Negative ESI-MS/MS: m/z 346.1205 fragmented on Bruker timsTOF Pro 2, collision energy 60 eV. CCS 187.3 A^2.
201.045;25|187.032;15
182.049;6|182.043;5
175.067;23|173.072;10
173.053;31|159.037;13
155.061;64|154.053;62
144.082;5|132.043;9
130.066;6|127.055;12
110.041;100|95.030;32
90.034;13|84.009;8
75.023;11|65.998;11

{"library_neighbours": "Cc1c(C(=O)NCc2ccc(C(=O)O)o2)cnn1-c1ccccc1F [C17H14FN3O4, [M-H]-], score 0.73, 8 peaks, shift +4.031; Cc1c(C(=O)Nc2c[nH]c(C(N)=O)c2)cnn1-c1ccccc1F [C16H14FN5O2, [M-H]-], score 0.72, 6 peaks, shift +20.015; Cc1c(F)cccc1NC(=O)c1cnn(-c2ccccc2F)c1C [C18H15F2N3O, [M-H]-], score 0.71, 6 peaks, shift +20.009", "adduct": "[M-H]-", "neutral_mass": "347.1281", "formula": "C17H18FN3O4", "precursor_ion": "C17H17FN3O4-", "smiles": "Cc1c(C(=O)N2CCOC(CC(=O)O)C2)cnn1-c1ccccc1F"}
